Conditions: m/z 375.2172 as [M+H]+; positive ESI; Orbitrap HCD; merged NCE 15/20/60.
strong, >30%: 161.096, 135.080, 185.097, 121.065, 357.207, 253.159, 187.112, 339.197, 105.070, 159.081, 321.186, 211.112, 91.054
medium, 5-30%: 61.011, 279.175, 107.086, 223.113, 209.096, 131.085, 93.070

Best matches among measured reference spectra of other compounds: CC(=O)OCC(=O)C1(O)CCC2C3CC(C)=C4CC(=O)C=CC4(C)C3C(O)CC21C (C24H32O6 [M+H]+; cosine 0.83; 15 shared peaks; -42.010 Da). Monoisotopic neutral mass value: 374.2093. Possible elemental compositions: C18H26F4N4 (+1.5 ppm), C15H27F5N4O (-1.5 ppm), C22H30O5 (+1.6 ppm), C10H25F3N10O2 (-4.0 ppm), C16H31N4O4P (+4.4 ppm); 25 CHNOPSFCl formulas within 5 ppm. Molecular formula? C22H30O5. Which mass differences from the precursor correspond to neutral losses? H2O (water) to 357.207. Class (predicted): Hydroxysteroids. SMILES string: CC1CC2C(C(O)CC3(C)C2CCC3(O)C(=O)CO)C2(C)C=CC(=O)C=C12. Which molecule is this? methylprednisolone.
